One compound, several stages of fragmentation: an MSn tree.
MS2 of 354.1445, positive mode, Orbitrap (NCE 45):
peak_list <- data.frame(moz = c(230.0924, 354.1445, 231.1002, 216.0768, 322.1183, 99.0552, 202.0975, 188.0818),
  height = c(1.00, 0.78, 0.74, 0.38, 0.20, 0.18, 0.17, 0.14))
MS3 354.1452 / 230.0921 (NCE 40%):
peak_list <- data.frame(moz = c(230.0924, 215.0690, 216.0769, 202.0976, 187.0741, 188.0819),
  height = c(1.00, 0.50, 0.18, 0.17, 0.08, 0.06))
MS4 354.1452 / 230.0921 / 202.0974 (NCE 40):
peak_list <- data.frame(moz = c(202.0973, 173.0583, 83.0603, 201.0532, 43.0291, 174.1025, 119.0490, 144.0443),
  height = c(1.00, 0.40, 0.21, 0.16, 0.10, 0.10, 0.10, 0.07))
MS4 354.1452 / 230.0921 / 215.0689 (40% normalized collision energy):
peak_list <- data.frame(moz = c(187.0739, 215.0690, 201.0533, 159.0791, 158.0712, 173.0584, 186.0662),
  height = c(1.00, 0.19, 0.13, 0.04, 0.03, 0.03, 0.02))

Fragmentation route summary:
C19H20N3O4+, minus C7H8O2 gives C12H12N3O2+, minus CO gives C11H12N3O+
C19H20N3O4+, minus C7H8O2 gives C12H12N3O2+, minus CH3 gives C11H9N3O2+
Question: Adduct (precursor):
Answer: [M+H]+
Question: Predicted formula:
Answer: C19H19N3O4
Question: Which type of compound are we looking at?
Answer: Pyrimidines and pyrimidine derivatives
Question: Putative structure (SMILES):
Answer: c1(C)nc(N)nc(-c2ccc(OC)cc2O)c1Oc1cccc(OC)c1
